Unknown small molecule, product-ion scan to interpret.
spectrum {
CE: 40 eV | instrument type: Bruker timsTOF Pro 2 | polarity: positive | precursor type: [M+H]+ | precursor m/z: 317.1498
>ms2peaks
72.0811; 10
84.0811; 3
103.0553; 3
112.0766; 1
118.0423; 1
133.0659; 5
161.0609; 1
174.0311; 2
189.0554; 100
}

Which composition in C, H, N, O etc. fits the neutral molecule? C17H20N2O4. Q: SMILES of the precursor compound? COc1cccc2c(C)c(C(=O)NCC(=O)N3CCCC3)oc12.
